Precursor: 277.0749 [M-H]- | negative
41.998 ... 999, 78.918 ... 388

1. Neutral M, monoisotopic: 278.0822
2. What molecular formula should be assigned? C14H15ClN2O2
3. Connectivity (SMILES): Cc1noc(C)c1CNC(=O)Cc1cccc(Cl)c1
4. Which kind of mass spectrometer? Orbitrap ID-X
5. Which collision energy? NCE 60%
